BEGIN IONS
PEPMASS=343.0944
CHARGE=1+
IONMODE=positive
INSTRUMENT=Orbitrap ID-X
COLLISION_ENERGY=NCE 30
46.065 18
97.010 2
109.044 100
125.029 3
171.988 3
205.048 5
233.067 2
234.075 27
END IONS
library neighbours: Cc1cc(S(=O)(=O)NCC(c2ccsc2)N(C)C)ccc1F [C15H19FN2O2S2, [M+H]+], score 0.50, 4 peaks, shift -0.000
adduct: [M+H]+
candidate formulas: C12H15ClF4N4O (+0.2 ppm), C15H19FN2O2S2 (-0.2 ppm), C8H17F3N2O9 (-4.4 ppm), C10H20ClF4N2O2P (-4.6 ppm); 54 CHNOPSFCl formulas within 5 ppm
formula: C15H19FN2O2S2
precursor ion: C15H20FN2O2S2+
smiles: CN(C)C(CNS(=O)(=O)Cc1ccc(F)cc1)c1ccsc1
